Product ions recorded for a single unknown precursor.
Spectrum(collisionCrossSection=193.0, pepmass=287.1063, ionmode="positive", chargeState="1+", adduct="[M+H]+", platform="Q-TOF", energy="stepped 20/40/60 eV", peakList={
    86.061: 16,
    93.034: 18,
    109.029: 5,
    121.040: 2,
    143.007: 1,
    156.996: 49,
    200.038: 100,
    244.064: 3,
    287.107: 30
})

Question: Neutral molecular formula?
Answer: C12H18N2O4S
Question: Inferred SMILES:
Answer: NCCOc1ccc(S(=O)(=O)N2CCOCC2)cc1
